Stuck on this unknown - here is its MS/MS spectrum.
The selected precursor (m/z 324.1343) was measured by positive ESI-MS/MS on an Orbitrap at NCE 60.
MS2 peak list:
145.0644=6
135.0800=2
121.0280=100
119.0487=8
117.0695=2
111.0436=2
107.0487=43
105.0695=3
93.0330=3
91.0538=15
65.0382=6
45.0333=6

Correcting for [M+H]+, the parent compound comes out at 324.1343 - 1.0073 = 323.1270 Da.
22 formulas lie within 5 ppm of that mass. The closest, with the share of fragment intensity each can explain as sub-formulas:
C18H17N3O3 +0.1 ppm, 100%
C13H18ClN7O +2.7 ppm, 100%
C12H18N7O2P +3.3 ppm, 100%
Coverage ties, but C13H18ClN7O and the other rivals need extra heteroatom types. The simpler C18H17N3O3 is right (+0.1 ppm; RDBE 12).
Top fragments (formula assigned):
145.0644 C10H9O+, loss of C8H9N3O2
121.0280 C7H5O2+, loss of C11H13N3O
119.0487 C8H7O+, loss of C10H11N3O2
107.0487 C7H7O+, loss of C11H11N3O2
91.0538 C7H7+, loss of C11H11N3O3
Fragment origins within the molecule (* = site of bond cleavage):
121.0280 *Oc1ccccc1C(*)=O
119.0487 *CCOc1ccccc1*
107.0487 *COc1ccccc1*
Confirmed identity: N-(4-phenyl-1,2,5-oxadiazol-3-yl)-2-propoxybenzamide, C18H17N3O3, CCCOc1ccccc1C(=O)Nc1nonc1-c1ccccc1
